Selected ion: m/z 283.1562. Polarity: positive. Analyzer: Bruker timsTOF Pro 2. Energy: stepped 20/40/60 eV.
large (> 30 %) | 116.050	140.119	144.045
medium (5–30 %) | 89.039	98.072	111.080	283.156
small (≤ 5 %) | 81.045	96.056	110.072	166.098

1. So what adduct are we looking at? [M+H]+
2. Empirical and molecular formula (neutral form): C16H18N4O
3. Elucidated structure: CCCc1cc(NC(=O)c2cccc3cc[nH]c23)n(C)n1
